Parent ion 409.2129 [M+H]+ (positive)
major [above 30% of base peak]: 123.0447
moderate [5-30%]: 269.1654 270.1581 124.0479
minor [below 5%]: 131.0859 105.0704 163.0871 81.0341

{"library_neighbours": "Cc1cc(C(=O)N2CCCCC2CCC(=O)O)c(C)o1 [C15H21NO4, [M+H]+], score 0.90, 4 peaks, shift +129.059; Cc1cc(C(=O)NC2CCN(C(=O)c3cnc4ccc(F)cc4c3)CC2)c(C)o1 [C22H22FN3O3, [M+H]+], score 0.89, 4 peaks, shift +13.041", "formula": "C24H28N2O4", "smiles": "Cc1cc(C(=O)NCC(NC(=O)c2cc(C)oc2C)C(C)c2ccccc2)c(C)o1", "name": "N-{1-[(2,5-dimethylfuran-3-yl)formamido]-3-phenylbutan-2-yl}-2,5-dimethylfuran-3-carboxamide", "instrument": "Bruker timsTOF Pro 2", "collision_energy": "40 eV", "ccs": "203.4"}
